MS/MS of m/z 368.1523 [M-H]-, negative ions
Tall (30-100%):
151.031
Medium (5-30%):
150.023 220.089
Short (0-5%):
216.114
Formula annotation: C19H20FN5O2. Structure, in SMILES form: O=C(c1n[nH]c2c1CCCC2)N1CCC(Nc2nc3c(F)cccc3o2)C1. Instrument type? Orbitrap ID-X. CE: 45% (normalized).
